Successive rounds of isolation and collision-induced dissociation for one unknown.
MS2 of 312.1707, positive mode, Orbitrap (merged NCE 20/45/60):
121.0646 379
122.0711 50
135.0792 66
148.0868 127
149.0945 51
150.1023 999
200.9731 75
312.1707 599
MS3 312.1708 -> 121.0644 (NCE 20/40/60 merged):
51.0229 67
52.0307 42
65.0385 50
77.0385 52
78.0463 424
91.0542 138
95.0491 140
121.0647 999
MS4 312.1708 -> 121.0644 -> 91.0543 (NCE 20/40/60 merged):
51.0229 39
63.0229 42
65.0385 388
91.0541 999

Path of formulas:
C18H22N3O2+ -(C10H13N3O)-> C8H9O+ -(CH2O)-> C7H7+
Determine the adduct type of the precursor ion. [M+H]+
Which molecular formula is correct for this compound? C18H21N3O2
2D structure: COc1ccc(CCC(=O)N2CCNc3ncc(C)cc32)cc1
What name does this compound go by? 3-(4-methoxyphenyl)-1-{7-methyl-1H,2H,3H,4H-pyrido[2,3-b]pyrazin-1-yl}propan-1-one
